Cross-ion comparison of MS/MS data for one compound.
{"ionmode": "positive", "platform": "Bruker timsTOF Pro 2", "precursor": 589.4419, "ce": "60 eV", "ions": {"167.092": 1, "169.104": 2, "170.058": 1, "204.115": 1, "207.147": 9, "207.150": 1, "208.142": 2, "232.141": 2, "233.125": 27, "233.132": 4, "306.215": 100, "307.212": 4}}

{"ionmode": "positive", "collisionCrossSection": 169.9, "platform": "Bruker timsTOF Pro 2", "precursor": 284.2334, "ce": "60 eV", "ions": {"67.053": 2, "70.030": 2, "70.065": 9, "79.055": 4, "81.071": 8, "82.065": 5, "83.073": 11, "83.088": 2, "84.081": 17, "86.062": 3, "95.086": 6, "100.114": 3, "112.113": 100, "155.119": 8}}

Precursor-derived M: 283.2263 from 589.4419 as [2M+Na]+, 283.2261 from 284.2334 as [M+H]+.
FORMULA	C15H29N3O2
FRAGMENTS	from the [2M+Na]+ precursor, 306.215 C15H29N3NaO2+, 207.147 C10H20N2NaO+
SMILES	CCC(=O)N1CCCC(C(C)NC(=O)NC(C)(C)C)C1
